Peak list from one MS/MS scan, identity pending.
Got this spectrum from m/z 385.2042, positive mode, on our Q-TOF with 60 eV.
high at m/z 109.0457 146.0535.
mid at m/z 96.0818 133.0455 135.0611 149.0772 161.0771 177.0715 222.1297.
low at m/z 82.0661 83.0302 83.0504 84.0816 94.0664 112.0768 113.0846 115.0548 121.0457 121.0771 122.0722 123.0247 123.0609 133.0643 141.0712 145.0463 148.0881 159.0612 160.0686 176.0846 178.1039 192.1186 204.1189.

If [M+H]+ is correct, the neutral compound is 385.2042 - 1.0073 = 384.1969 Da.
Mass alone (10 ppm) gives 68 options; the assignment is C21H25FN4O2, error +2.0 ppm, RDBE 11.
Formulas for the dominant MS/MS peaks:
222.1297 C13H17FNO+, loss of C8H9N3O
161.0771 C11H10F+, loss of C10H16N4O2
149.0772 C10H10F+, loss of C11H16N4O2
146.0535 C10H7F+, loss of C11H19N4O2
135.0611 C9H8F+, loss of C12H18N4O2
133.0455 C9H6F+, loss of C12H20N4O2
109.0457 C7H6F+, loss of C14H20N4O2; fluorobenzyl
These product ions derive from Cc1c(-c2cc(CN3CCC(CO)(Cc4ccc(F)cc4)C3)on2)cnn1C, molecular formula C21H25FN4O2.
